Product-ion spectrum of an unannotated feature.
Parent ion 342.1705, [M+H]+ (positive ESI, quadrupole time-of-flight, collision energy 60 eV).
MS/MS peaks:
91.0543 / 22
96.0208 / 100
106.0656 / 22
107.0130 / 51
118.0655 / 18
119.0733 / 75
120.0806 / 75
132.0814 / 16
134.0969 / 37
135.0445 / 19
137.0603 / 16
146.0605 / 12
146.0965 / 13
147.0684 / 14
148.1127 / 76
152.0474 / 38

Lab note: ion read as [M+H]+, so M = 342.1705 - 1.0073 = 341.1632 Da.
Searched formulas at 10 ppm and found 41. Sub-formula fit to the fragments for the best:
C13H23N7O2S -0.5 ppm, 100%
C20H23NO4 +1.5 ppm, 100%
C17H24FNO5 -1.8 ppm, 100%
C15H24ClN5O2 +4.0 ppm, 100%
C14H24N5O3P +4.5 ppm, 100%
Equal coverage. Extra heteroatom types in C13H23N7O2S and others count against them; C20H23NO4 stands (+1.5 ppm, RDBE 10).
Product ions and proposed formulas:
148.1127 C10H14N+, loss of C10H10O4
135.0445 C8H7O2+, loss of C12H17NO2
134.0969 C9H12N+, loss of C11H12O4
120.0806 C8H10N+, loss of C12H14O4
119.0733 C8H9N+, loss of C12H15O4
107.0130 C6H3O2+, loss of C14H21NO2
106.0656 C7H8N+, loss of C13H16O4
96.0208 C5H4O2+, loss of C15H20NO2
91.0543 C7H7+, loss of C13H17NO4; benzyl/tropylium
Parts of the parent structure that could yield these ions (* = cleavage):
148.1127 *Nc1c(CC)cccc1CC
135.0445 *c1ccc2c(c1)OCCO2
The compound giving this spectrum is N-(2,6-diethylphenyl)-2-(2,3-dihydro-1,4-benzodioxin-6-yloxy)acetamide, C20H23NO4, SMILES CCc1cccc(CC)c1NC(=O)COc1ccc2c(c1)OCCO2.
